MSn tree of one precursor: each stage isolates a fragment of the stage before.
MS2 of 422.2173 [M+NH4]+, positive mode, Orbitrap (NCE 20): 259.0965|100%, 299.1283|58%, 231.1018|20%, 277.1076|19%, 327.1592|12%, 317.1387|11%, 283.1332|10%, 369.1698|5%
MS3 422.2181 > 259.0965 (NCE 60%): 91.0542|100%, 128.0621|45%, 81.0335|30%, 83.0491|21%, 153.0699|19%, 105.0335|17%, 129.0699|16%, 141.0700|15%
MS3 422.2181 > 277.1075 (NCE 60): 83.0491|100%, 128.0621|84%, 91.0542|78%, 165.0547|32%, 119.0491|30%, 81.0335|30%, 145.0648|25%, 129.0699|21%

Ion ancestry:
C22H32NO7+ -(C7H17NO3)-> C15H15O4+
C22H32NO7+ -(C7H15NO2)-> C15H17O5+
Give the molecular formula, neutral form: C22H28O7
What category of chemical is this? Furofurans
Putative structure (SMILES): O(C)c1cc(=O)oc(C=CC=CC=CC2OC3OC(C)C(C)(O)C3(C)C2O)c1C
Compound: Asteltoxin C
